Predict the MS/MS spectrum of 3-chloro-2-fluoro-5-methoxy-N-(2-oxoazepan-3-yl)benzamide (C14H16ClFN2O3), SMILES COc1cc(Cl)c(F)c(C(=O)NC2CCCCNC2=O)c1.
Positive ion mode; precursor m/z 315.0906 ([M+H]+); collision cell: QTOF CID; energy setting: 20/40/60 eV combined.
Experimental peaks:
tall: m/z 186.997 [C8H5ClFO2+], 84.082 [C5H10N+], 315.091 [C14H17ClFN2O3+], 297.081 [C14H15ClFN2O2+]
medium: m/z 159.002 [C7H5ClFO+], 95.030 [C6H4F+], 143.979 [C6H2ClFO+], 96.037 [C6H5F+], 186.013 [C8H6ClFNO+], 112.077 [C6H10NO+], 131.007 [C6H5ClF+]
short: m/z 75.023, 128.991 [C6H3ClF+], 111.000 [C6H4Cl+], 115.983 [C5H2ClF+]
CCS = 169.9
